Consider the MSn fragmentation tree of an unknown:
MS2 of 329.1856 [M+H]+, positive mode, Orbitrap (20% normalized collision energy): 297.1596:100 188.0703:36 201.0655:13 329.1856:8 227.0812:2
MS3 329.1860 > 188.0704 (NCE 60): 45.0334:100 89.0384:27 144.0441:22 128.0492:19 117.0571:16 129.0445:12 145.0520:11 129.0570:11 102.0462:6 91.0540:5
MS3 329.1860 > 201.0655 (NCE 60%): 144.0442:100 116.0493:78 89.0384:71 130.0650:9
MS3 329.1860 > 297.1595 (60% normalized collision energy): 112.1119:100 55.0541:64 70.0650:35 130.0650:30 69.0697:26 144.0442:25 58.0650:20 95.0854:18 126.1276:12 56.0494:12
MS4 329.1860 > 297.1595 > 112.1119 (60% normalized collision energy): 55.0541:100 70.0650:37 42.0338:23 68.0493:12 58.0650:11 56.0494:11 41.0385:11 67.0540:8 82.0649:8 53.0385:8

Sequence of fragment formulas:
C19H25N2O3+ -(C8H15NO)-> C11H10NO2+
C19H25N2O3+ -(C8H16O)-> C11H9N2O2+
C19H25N2O3+ -(CH4O)-> C18H21N2O2+ -(C11H7NO2)-> C7H14N+
FORMULA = C19H24N2O3
SMILES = COC(=O)c1cn(CC(=O)N2C(C)CCCC2C)c2ccccc12
